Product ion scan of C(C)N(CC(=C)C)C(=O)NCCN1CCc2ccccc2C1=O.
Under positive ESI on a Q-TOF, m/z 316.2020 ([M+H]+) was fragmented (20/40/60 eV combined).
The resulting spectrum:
| mz | I(rel) |
| :-: | :-: |
| 98.0605 | 3 |
| 100.1126 | 30 |
| 103.0546 | 6 |
| 105.0704 | 4 |
| 126.0919 | 6 |
| 128.0500 | 7 |
| 129.0703 | 4 |
| 130.0658 | 13 |
| 131.0497 | 8 |
| 146.0604 | 7 |
| 173.1083 | 4 |
| 174.0919 | 80 |
| 217.0981 | 100 |
| 316.2025 | 5 |
